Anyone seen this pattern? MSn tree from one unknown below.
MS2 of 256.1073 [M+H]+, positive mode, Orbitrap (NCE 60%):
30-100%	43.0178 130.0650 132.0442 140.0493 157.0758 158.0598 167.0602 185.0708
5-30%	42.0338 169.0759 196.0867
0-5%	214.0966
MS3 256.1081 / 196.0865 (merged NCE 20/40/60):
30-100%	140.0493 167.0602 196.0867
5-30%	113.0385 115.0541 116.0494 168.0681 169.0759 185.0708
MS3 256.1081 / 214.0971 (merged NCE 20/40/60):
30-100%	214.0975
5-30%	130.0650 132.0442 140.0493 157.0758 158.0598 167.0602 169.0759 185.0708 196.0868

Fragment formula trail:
C14H14N3O2+, minus C2H4O2 gives C12H10N3+
C14H14N3O2+, minus C2H2O gives C12H12N3O+
Q: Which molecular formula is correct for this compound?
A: C14H13N3O2
Q: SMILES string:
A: CC(=O)N1CC(C#N)C2(C1)C(=O)Nc1ccccc12
